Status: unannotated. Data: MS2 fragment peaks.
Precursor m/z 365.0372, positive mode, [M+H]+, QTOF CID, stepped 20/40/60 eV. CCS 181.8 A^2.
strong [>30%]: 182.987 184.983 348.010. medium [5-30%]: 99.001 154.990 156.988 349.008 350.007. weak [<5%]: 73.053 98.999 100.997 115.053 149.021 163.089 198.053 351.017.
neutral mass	364.0285
precursor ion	C16H14ClN2O4S+
fragments	349.008 C15H10ClN2O4S+; 348.010 C16H11ClNO4S+; 154.990 C7H4ClO2+
neutral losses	H3N (ammonia) to 348.010
formula	C16H13ClN2O4S
rdbe	11
groups	amide; benzene ring; thiophene; aryl chloride
smiles	NC(=O)c1c(NC(=O)c2cc(Cl)c3c(c2)OCO3)sc2c1CCC2
